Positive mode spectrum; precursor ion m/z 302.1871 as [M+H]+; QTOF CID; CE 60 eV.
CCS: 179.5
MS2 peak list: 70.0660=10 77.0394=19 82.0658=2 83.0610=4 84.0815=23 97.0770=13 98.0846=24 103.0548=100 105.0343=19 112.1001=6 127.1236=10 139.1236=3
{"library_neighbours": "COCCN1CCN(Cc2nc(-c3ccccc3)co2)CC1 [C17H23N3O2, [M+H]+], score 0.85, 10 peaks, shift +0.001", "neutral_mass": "301.1790", "candidate_formulas": "C17H23N3O2 (+2.6 ppm), C14H27ClF3N (+4.7 ppm), C14H27N3O2S (-8.5 ppm); 15 CHNOPSFCl formulas within 10 ppm", "formula": "C17H23N3O2", "fragments": "98.0846 C5H10N2+; 97.0770 C5H9N2+; 84.0815 C5H10N+; 77.0394 C6H5+; 70.0660 C4H8N+", "diagnostic_ions": "77.0394 = phenyl", "smiles": "OCCCN1CCN(Cc2nc(-c3ccccc3)co2)CC1"}
